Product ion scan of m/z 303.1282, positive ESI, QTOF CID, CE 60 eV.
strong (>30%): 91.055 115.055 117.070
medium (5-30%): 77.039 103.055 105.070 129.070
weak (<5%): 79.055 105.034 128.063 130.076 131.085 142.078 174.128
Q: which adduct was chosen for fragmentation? [M+H]+. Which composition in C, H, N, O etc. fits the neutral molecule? C15H18N4OS. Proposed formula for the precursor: C15H19N4OS+. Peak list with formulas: 129.070 C10H9+; 117.070 C9H9+; 115.055 C9H7+; 105.070 C8H9+; 91.055 C7H7+. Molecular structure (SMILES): CC1(C)CC(c2ccccc2)N(C(=O)Nc2cnns2)C1.
